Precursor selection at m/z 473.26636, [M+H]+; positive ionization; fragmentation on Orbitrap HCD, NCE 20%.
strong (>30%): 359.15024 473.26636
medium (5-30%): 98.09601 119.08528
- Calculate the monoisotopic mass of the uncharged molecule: 472.2587
- Molecular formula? C27H32N6O2
- Major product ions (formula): 359.15024 C21H19N4O2+; 98.09601 C6H12N+
- Unsaturation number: 15
- Proposed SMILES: COc1cc(C(=O)N2CC(N)CCC2C)cc2nc(-c3cc4cccnc4n3CC3CC3)n(C)c12
